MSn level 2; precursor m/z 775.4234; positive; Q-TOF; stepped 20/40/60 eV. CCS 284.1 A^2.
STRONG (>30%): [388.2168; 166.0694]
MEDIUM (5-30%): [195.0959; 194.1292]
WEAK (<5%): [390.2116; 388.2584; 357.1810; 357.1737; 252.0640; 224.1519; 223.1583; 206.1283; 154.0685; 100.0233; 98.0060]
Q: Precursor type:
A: [2M+H]+
Q: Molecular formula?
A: C20H29N5OS
Q: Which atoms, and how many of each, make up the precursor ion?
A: C40H59N10O2S2+
Q: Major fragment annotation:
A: 388.2168 C20H30N5OS+; 194.1292 C10H16N3O+; 166.0694 C9H12NS+
Q: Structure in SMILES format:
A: Cc1c(C2C(CNCc3cnc(C4CCCC4)s3)CC(=O)N2C)cnn1C
